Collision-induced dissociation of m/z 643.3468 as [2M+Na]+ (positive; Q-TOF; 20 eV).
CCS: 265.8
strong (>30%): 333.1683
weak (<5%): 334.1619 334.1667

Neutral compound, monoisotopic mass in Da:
310.1794
Candidate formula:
C18H22N4O
